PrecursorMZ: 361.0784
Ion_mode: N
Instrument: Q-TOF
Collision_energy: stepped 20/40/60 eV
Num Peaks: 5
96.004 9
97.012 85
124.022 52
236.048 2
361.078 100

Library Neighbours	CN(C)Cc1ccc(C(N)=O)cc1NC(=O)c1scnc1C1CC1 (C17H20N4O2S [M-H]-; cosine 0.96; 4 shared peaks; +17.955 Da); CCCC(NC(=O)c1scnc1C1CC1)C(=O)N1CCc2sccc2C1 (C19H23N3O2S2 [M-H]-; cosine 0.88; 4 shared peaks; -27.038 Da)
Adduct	[M-H]-
Formula	C18H19ClN2O2S
Smiles	O=C(NC1(c2ccc(Cl)cc2)CCOCC1)c1scnc1C1CC1
